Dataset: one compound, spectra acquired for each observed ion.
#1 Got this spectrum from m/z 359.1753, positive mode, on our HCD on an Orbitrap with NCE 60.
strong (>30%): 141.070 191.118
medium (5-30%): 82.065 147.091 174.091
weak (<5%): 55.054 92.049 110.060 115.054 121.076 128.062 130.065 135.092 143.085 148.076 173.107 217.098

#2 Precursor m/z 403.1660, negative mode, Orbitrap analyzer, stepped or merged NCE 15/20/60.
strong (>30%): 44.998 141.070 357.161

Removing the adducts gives 358.1680 from 359.1753 as [M+H]+; 358.1678 from 403.1660 as [M+HCOO]-.
{"formula": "C23H22N2O2", "fragments": "from the [M+H]+ precursor, 191.118 C11H15N2O+, 174.091 C11H12NO+, 147.091 C9H11N2+, 141.070 C11H9+, 82.065 C5H8N+", "smiles": "O=C(Cc1cccc2ccccc12)Nc1cccc(N2CCCCC2=O)c1"}
